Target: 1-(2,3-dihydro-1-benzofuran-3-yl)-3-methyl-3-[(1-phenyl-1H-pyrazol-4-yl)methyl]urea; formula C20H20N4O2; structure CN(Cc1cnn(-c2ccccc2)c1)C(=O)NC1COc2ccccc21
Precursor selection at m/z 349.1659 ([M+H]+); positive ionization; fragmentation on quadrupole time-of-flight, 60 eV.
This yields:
strong (>30%): 77.0387 [C6H5+] 91.0543 [C7H7+] 128.0498 [C9H6N+] 130.0653 [C9H8N+] 145.0761 [C9H9N2+] 157.0762 [C10H9N2+]
medium (5-30%): 104.0505 [C7H6N+] 117.0573 [C8H7N+]
CCS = 190.9
